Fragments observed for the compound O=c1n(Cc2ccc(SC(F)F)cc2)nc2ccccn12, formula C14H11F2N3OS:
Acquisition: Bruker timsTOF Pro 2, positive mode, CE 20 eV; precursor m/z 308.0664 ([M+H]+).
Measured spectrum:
# m/z,relative abundance,Ion
173.024,100,C8H7F2S+
308.068,25,C14H12F2N3OS+
148.051,8,C7H6N3O+
123.027,4,C7H7S+
